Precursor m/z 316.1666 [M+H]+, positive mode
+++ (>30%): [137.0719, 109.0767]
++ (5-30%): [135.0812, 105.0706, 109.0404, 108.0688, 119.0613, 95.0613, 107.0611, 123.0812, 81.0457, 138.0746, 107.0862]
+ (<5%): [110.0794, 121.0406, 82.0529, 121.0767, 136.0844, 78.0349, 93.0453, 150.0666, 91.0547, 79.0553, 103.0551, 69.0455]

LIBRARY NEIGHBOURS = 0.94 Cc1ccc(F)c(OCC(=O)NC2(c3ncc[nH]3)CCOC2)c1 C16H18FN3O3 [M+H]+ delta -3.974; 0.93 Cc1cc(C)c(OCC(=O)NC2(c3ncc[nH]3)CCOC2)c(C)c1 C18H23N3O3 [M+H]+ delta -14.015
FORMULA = C17H21N3O3
FRAGMENTS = 137.0719 C7H9N2O+, 135.0812 C9H11O+, 119.0613 C7H7N2+, 109.0767 C6H9N2+, 109.0404 C5H5N2O+, 108.0688 C6H8N2+, 105.0706 C8H9+, 95.0613 C5H7N2+
SMILES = Cc1ccc(OCC(=O)NC2(c3ncc[nH]3)CCOC2)cc1C
INSTRUMENT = Bruker timsTOF Pro 2
COLLISION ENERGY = 40 eV
CCS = 173.6
